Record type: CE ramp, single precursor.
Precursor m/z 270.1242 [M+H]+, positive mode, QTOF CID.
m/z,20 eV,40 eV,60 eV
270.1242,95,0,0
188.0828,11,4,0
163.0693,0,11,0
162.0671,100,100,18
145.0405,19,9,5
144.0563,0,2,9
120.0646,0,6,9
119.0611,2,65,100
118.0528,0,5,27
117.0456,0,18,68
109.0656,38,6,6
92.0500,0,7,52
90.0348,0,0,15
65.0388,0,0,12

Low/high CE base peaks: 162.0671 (C8H8N3O+) / 119.0611 (C7H7N2+).
1. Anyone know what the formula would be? C15H15N3O2
2. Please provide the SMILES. Cc1ccc(C(C)NC(=O)c2ccc3[nH]cnc3c2)o1
